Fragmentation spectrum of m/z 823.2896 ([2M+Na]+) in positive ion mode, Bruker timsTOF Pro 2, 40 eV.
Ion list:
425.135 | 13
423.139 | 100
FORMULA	C18H28N2O4S2
RDBE	6
